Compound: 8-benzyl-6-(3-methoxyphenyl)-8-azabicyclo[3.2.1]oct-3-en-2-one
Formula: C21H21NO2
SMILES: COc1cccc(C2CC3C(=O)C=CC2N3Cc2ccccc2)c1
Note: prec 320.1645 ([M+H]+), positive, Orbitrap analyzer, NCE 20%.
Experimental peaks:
91.0542 : 45; 96.0443 : 5; 186.0914 : 90; 320.1645 : 100
